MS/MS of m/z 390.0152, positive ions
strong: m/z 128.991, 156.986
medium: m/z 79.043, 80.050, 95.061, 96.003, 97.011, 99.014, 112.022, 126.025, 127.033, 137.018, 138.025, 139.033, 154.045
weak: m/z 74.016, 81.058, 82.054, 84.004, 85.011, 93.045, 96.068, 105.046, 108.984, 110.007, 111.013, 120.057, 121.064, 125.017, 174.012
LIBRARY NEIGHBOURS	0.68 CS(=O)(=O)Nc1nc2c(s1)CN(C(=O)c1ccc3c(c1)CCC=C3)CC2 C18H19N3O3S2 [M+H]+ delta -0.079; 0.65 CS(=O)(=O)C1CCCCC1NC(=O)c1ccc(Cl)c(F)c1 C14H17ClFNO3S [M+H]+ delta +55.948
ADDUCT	[M+H]+
FORMULA	C14H13ClFN3O3S2
PRECURSOR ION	C14H14ClFN3O3S2+
FRAGMENTS	128.991 C6H3ClF+; 127.033 C5H7N2S+; 112.022 C5H6NS+
SMILES	CS(=O)(=O)Nc1nc2c(s1)CN(C(=O)c1ccc(F)c(Cl)c1)CC2
INSTRUMENT	Bruker timsTOF Pro 2
COLLISION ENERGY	60 eV
CCS	192.7
